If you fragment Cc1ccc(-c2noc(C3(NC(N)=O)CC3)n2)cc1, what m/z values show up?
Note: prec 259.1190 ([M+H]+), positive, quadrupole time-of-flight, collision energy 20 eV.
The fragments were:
strong (>30%): 127.0509 99.0559 [C4H7N2O+]
medium (5-30%): 242.0953 [C13H12N3O2+] 216.1131 [C12H14N3O+] 188.1191 [C11H14N3+] 159.0560 [C9H7N2O+] 133.0766 [C8H9N2+] 84.0453 [C4H6NO+]
weak (<5%): 214.0971 [C12H12N3O+] 189.0997 82.0297 [C4H4NO+]
CCS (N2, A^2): 159.7
